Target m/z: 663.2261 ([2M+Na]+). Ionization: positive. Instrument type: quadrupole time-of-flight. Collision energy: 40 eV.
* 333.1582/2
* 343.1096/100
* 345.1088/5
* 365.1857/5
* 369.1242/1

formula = C16H20N2O3S
rdbe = 8
